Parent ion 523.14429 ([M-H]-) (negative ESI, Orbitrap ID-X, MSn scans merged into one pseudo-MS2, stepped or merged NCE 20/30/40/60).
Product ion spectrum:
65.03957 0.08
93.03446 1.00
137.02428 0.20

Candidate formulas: C19H28ClF3N8S2 (-0.6 ppm), C24H28O13 (-2.7 ppm), C19H32Cl2F6O5 (-2.9 ppm), C15H30F2N6O8S2 (-3.6 ppm); 280 CHNOPSFCl formulas within 5 ppm. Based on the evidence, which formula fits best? C24H28O13. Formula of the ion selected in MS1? C24H27O13-. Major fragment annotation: 137.02428 C7H5O3-, 93.03446 C6H5O-, 65.03957 C5H5-. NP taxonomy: Terpenoids / Meroterpenoids / Meromonoterpenoids. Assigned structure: C(OC(=O)c1ccc(O)cc1)C1(O)COC(OC2C(Oc3ccc(O)cc3)OC(CO)C(O)C2O)C1O. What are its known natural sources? Myrsine seguinii.
